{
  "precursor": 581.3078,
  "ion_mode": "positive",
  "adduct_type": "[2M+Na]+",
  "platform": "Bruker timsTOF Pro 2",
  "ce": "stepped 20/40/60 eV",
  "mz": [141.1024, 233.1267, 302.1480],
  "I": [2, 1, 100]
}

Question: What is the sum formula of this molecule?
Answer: C14H21N3O3
Question: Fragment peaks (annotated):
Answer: 302.1480 C14H21N3NaO3+
Question: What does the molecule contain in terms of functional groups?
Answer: amide
Question: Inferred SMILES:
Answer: C1CCCC1(CNC(=O)c1ccon1)NC(=O)CCC
